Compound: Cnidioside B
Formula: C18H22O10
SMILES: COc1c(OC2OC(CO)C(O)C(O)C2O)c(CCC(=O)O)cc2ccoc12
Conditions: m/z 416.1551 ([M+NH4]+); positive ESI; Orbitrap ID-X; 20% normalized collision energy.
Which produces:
119.086 8
177.055 15
187.040 8
219.066 100
237.077 17
